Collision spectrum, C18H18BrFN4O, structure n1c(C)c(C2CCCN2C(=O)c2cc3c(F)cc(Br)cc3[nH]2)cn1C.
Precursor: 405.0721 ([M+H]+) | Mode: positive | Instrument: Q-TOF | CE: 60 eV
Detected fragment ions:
97.0766	298	C5H9N2+
109.0764	70	C6H9N2+
149.1080	142
166.1347	112
184.9404	999
211.9512	965	C8H4BrFN+
239.9462	980	C9H4BrFNO+
